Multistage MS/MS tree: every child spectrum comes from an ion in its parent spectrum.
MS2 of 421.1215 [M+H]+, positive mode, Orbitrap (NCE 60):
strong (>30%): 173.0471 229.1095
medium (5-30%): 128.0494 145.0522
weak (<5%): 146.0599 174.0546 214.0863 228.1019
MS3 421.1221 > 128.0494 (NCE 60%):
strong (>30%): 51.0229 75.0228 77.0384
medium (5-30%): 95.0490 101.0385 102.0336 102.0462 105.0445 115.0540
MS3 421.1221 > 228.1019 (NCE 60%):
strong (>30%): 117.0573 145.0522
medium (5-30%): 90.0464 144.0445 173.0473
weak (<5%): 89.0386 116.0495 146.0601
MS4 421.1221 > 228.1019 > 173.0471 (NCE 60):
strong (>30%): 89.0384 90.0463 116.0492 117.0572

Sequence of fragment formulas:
C23H21N2O4S+ -(C14H15NO4S)-> C9H6N+
C23H21N2O4S+ -(C9H7NO2S)-> C14H14NO2+ -(C4H7)-> C10H7NO2+
Write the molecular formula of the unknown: C23H20N2O4S. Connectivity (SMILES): CC1(C)CC(=O)c2c(oc3ccc(NS(=O)(=O)c4cccc5cccnc45)cc23)C1.
